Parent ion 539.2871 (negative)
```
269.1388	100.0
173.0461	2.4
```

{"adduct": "[2M-H]-", "neutral_mass": "270.1481", "formula": "C15H18N4O", "smiles": "O=C(c1cnc2[nH]cnc2c1)N1CCC1C1CCCC1", "name": "2-cyclopentyl-1-{3H-imidazo[4,5-b]pyridine-6-carbonyl}azetidine", "instrument": "Bruker timsTOF Pro 2", "collision_energy": "40 eV", "ccs": "233.6"}
